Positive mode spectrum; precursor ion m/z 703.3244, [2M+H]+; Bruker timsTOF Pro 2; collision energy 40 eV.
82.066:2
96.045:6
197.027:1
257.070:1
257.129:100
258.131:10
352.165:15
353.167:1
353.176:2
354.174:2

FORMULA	C20H21N3O3
PRECURSOR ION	C40H43N6O6+
FRAGMENTS	352.165 C20H22N3O3+, 257.129 C15H17N2O2+, 96.045 C5H6NO+
NAME	4-{2-[(2S,4R)-4-methoxy-2-[(pyridin-3-yloxy)methyl]pyrrolidin-1-yl]-2-oxoethyl}benzonitrile
SMILES	COC1CC(COc2cccnc2)N(C(=O)Cc2ccc(C#N)cc2)C1
